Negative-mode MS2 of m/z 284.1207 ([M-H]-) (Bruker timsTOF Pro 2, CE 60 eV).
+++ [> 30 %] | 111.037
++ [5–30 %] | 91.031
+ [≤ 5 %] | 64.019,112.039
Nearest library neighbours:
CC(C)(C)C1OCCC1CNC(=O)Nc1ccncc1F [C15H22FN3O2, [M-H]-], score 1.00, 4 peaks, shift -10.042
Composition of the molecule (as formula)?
C16H16FN3O
SMILES:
c1cccc(C2CC2CNC(=O)Nc2ccncc2F)c1
